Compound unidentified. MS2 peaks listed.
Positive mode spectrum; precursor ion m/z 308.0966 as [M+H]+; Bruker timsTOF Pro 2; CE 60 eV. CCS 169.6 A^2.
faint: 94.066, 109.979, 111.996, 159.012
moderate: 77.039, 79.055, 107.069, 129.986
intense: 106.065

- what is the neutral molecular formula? C15H15ClFN3O
- Structure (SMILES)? CCNC(=O)c1ccc(CNc2ncc(Cl)cc2F)cc1
